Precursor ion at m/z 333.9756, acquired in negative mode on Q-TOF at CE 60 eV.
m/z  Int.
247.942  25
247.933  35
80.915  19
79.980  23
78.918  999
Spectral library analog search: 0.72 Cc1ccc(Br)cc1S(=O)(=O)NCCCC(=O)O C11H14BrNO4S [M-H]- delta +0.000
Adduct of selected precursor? [M-H]-
What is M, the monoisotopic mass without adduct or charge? 334.9827
Chemical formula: C11H14BrNO4S
Fragmentation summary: 78.918 Br-
What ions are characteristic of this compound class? 78.918 = bromide
Anyone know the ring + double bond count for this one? 5
Key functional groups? carboxylic acid; sulfonamide; benzene ring; aryl bromide
Which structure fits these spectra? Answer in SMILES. Cc1ccc(Br)cc1S(=O)(=O)NCC(C)C(=O)O
